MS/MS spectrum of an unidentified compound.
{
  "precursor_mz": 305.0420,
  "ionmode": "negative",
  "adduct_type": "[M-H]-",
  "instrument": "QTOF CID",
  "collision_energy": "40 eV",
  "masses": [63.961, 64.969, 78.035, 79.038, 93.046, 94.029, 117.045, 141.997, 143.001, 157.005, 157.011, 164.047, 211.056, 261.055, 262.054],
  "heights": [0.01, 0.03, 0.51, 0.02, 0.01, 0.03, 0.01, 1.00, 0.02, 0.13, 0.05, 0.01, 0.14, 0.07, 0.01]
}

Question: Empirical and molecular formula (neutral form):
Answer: C11H12F2N2O4S
Question: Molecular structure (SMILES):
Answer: O=S(=O)(NCCC1CC1(F)F)c1ccc(C(=O)O)nc1
